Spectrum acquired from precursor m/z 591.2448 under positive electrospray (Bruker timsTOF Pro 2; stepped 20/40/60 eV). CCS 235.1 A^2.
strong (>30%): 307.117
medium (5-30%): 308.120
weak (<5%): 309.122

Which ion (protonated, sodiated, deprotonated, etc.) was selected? [2M+Na]+
Assigned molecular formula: C15H16N4O2
